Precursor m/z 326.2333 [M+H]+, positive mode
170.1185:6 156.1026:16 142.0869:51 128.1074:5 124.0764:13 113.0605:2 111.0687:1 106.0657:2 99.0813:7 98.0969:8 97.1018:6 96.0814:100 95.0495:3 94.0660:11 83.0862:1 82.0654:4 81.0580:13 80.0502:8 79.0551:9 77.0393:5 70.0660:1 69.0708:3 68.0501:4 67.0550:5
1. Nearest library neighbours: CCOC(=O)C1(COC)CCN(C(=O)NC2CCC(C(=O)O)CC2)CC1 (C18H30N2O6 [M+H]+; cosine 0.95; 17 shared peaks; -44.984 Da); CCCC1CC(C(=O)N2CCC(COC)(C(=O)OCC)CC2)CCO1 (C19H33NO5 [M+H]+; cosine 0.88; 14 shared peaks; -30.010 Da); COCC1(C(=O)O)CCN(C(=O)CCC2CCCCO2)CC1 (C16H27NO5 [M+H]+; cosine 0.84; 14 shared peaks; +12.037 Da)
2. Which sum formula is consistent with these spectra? C18H31NO4
3. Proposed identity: ethyl 1-(2-cyclohexylacetyl)-4-(methoxymethyl)piperidine-4-carboxylate
4. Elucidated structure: CCOC(=O)C1(COC)CCN(C(=O)CC2CCCCC2)CC1
5. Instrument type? Bruker timsTOF Pro 2
6. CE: 60 eV
7. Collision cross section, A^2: 184.2
